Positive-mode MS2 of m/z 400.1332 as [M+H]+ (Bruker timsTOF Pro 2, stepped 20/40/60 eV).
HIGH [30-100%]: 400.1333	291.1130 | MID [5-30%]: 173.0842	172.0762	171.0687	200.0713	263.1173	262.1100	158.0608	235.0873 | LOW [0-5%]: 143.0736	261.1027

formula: C20H21N3O4S
groups: amide, methoxy, sulfonamide, benzene ring, pyridine
name: N-[4-(dimethylsulfamoyl)phenyl]-6-methoxy-2-methylquinoline-4-carboxamide
smiles: COc1ccc2nc(C)cc(C(=O)Nc3ccc(S(=O)(=O)N(C)C)cc3)c2c1
